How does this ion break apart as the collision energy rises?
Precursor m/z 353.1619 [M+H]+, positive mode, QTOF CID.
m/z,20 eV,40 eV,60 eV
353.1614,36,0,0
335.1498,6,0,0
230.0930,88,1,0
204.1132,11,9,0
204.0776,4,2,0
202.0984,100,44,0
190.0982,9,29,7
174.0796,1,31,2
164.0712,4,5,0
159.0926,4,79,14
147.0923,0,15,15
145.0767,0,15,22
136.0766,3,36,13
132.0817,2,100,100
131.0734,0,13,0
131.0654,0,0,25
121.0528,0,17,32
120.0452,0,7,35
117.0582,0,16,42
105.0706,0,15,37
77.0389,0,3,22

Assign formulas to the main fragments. 230.0930 C12H12N3O2+, 204.1132 C11H14N3O+, 202.0984 C11H12N3O+, 190.0982 C10H12N3O+, 136.0766 C8H10NO+, 120.0452 C7H6NO+, 117.0582 C8H7N+, 105.0706 C8H9+
Chemical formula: C19H20N4O3
Output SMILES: COc1ccccc1NC(=O)Cn1c(=O)ncn1-c1cc(C)ccc1C
